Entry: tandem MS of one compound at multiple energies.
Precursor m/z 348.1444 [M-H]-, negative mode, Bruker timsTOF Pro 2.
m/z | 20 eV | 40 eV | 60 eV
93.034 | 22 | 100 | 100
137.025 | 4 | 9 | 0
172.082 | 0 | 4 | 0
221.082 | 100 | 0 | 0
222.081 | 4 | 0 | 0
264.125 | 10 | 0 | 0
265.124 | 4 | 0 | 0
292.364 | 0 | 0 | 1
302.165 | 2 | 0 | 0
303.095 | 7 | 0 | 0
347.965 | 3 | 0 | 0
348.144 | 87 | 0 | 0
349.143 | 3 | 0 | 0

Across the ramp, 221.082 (C12H13O4-) is the base peak at the low end and 93.034 (C6H5O-) at the high end.
Fragments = 221.082 C12H13O4-, 93.034 C6H5O-
Formula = C18H23NO6
Smiles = O=C(O)CC1CN(C(=O)c2ccccc2OCC2CCCO2)CCO1
Name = 2-(4-{2-[(oxolan-2-yl)methoxy]benzoyl}morpholin-2-yl)acetic acid
